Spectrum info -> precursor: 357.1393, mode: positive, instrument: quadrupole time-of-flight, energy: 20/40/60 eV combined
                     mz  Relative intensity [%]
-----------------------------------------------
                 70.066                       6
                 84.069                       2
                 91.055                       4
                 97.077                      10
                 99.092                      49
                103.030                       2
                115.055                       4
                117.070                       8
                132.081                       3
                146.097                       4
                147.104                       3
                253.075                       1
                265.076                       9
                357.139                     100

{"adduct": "[M+H]+", "formula": "C18H20N4O2S", "neutral_losses": "C7H8 (toluene) to 265.076", "groups": "tertiary amine, nitrile, sulfonamide, benzene ring, pyridine, piperazine", "smiles": "CN1CCN(S(=O)(=O)c2cncc(C#N)c2)CC1Cc1ccccc1", "name": "5-[(3-benzyl-4-methylpiperazin-1-yl)sulfonyl]pyridine-3-carbonitrile"}
